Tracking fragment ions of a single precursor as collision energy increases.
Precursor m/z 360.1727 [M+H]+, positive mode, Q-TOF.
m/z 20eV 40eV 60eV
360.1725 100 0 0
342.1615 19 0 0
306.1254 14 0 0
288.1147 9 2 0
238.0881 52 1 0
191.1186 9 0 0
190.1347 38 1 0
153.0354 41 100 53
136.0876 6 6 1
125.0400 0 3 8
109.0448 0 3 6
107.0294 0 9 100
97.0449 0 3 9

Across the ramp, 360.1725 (C19H23FN3O3+) is the base peak at the low end and 107.0294 (C7H4F+) at the high end.
Which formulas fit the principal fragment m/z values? 342.1615 C19H21FN3O2+, 306.1254 C15H17FN3O3+, 238.0881 C12H13FNO3+, 153.0354 C8H6FO2+, 107.0294 C7H4F+. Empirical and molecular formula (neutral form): C19H22FN3O3. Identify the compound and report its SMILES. O=C(NC1CCOC1c1cnn(CC2CC2)c1)c1ccc(CO)c(F)c1. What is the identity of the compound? N-[(2R,3S)-2-[1-(cyclopropylmethyl)-1H-pyrazol-4-yl]oxolan-3-yl]-3-fluoro-4-(hydroxymethyl)benzamide.
